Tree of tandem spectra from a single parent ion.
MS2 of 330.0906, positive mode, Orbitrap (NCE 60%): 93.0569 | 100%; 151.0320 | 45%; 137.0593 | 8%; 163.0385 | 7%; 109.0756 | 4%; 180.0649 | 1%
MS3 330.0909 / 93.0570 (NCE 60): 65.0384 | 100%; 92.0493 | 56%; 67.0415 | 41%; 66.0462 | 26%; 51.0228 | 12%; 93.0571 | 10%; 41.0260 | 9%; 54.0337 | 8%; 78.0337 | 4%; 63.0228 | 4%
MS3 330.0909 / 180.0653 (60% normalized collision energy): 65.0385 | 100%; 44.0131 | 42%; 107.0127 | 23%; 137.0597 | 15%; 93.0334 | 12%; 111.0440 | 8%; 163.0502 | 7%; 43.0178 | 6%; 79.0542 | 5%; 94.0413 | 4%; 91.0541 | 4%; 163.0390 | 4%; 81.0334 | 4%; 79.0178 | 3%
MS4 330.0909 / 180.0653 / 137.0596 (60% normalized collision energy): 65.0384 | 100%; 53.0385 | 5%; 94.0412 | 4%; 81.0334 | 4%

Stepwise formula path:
C16H16N3O3S+, minus C10H9N2O3S gives C6H7N+
C16H16N3O3S+, minus C7H6N2S gives C9H10NO3+, minus CHNO gives C8H9O2+
Precursor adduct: [M+H]+
What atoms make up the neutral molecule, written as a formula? C16H15N3O3S
Structure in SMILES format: O=C(NC(=S)NCc1cccnc1)c1ccc2c(c1)OCCO2
